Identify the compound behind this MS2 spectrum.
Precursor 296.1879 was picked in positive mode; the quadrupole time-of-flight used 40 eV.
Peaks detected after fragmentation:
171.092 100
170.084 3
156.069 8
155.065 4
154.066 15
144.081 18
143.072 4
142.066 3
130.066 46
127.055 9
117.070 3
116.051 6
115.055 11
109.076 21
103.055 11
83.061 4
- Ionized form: [M+H]+
- Candidate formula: C17H21N5
- What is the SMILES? CC(NCc1cn(C)nc1-c1ccccc1)c1nccn1C
